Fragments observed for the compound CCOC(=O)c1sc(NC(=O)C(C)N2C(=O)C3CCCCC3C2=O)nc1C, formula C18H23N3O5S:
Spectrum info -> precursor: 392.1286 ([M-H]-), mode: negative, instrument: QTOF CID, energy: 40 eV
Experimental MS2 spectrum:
[97.971, 5%]
[111.002, 29%] = C4H3N2S-
[138.997, 87%] = C5H3N2OS-
[144.013, 5%] = C5H6NO2S-
[152.072, 99%] = C8H10NO2-
[163.076, 2%] = C10H11O2-
[185.039, 100%]
[239.051, 12%]
[248.104, 13%]
[320.107, 3%] = C15H18N3O3S-
[392.131, 32%] = C18H22N3O5S-
